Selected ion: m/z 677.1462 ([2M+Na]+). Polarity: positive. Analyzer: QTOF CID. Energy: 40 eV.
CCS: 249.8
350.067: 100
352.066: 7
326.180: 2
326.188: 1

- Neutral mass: 327.0777
- Which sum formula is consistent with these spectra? C14H17NO6S
- Give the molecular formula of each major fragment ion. 350.067 C14H17NNaO6S+
